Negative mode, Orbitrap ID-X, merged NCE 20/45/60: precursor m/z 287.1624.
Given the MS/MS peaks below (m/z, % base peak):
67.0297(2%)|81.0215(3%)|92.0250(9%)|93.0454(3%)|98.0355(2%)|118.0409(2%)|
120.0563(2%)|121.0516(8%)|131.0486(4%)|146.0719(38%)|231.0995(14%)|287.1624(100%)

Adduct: [M-H]-
Neutral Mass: 288.1699
Candidate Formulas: C14H20N6O (-0.6 ppm), C14H28N2S2 (+1.0 ppm), C9H20F4N6 (+3.9 ppm), C11H21FN6O2 (-4.6 ppm); 7 CHNOPSFCl formulas within 5 ppm
Formula: C14H20N6O
Precursor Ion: C14H19N6O-
Fragments: 231.0995 C10H11N6O-, 121.0516 C5H5N4-
Smiles: CN(C(=O)c1n[nH]nc1-c1ccnn1C)C1CC(C)(C)C1
